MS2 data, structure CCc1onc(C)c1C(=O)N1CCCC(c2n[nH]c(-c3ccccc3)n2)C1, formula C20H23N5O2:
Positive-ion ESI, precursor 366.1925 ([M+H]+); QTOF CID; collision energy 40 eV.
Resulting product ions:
peak(82.030, 32.1) / peak(138.055, 100.0) / peak(198.103, 3.1) / peak(200.119, 3.2) / peak(210.103, 3.8) / peak(212.119, 17.7) / peak(227.130, 3.8) / peak(229.145, 14.9) / peak(238.098, 4.6) / peak(255.124, 24.8)
Ion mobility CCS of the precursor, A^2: 185.6
